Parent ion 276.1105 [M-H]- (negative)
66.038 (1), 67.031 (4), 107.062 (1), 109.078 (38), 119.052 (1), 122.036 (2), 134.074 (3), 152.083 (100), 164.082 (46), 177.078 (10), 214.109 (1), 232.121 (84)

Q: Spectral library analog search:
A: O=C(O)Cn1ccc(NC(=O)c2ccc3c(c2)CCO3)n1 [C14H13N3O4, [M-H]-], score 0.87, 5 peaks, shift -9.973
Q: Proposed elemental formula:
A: C12H15N5O3
Q: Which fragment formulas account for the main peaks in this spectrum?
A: 232.121 C11H14N5O-, 152.083 C7H10N3O-, 109.078 C6H9N2-
Q: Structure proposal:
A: CC(C)c1cc(C(=O)Nc2ccn(CC(=O)O)n2)n[nH]1
Q: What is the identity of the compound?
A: 2-{3-[5-(propan-2-yl)-1H-pyrazole-3-amido]-1H-pyrazol-1-yl}acetic acid
Q: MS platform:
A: Bruker timsTOF Pro 2
Q: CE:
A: stepped 20/40/60 eV
Q: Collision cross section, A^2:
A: 169.2
